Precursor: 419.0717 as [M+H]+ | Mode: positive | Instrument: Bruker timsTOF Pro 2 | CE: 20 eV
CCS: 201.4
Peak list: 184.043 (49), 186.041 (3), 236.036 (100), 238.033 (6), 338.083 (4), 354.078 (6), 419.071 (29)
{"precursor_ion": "C17H18F3N2O3S2+", "formula": "C17H17F3N2O3S2", "rdbe": "9", "groups": "amide, sulfonamide, thioether, benzene ring, trifluoromethyl", "smiles": "CC(c1ccc(S(N)(=O)=O)cc1)N(C)C(=O)c1ccc(SC(F)(F)F)cc1"}
